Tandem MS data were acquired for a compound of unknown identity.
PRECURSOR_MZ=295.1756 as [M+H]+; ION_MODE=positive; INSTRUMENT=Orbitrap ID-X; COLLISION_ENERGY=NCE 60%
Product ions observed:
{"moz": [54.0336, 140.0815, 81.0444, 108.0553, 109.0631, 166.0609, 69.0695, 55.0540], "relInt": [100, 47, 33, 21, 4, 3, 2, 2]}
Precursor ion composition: C14H23N4O3+. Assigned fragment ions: 140.0815 C6H10N3O+; 109.0631 C5H7N3+; 108.0553 C5H6N3+; 81.0444 C4H5N2+; 54.0336 C3H4N+. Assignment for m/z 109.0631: C5H7N3+. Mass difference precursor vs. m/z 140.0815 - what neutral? C8H13NO2. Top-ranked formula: C14H22N4O3. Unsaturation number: 6. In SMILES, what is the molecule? COCc1cc(NC(=O)NC2CCOC(C)(C)C2)ncn1.
